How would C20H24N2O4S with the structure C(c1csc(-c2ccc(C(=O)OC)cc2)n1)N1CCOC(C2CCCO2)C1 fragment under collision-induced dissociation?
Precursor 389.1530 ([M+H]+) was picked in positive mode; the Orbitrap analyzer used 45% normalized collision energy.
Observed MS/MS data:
strong (>30%): 70.9949 232.0426 [C12H10NO2S+]
medium (5-30%): 97.0647 [C6H9O+] 162.0549
weak (<5%): 44.9793 71.0490 [C4H7O+] 98.0599 [C5H8NO+] 157.1096 [C8H15NO2+]
